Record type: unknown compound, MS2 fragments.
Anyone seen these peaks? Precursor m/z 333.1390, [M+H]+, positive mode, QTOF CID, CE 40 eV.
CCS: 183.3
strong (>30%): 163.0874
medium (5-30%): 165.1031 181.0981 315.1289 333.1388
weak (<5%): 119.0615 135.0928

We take [M+H]+, so the intact neutral weighs 333.1390 - 1.0073 = 332.1317 Da.
Mass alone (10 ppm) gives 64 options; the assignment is C16H20N4O2S, error +3.1 ppm, RDBE 9.
My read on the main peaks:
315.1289 C16H19N4OS+, loss of water (H2O)
165.1031 C9H13N2O+, loss of C7H8N2OS
163.0874 C9H11N2O+, loss of C7H10N2OS
135.0928 C8H11N2+, loss of C8H10N2O2S
Likely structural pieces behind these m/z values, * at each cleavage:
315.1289 *CCN(CC*)c1ccnc(C(=O)Nc2nc(CC)c(C)s2)c1
165.1031 *c1cc(N2CCOCC2)ccn1
163.0874 *c1cc(N2CCOCC2)ccn1
The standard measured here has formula C16H20N4O2S and structure CCc1nc(NC(=O)c2cc(N3CCOCC3)ccn2)sc1C.
